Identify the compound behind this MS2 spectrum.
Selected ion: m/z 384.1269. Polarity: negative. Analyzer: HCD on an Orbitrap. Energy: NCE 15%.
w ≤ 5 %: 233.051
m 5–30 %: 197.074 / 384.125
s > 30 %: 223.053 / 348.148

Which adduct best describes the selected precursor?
[M+Cl]-
How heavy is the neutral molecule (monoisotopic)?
349.1572
Identify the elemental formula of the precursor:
C16H23ClN5O2S-
Major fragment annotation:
348.148 C16H22N5O2S-
Formula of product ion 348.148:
C16H22N5O2S-
Neutral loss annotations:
ClH (hydrogen chloride) to 348.148
What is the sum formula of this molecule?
C16H23N5O2S
Sum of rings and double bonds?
8
Anyone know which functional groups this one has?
amide, urea, thiophene, pyrazole
Suggested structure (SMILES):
CCCn1nccc1NC(=O)NC(CC)C(=O)NCc1cccs1
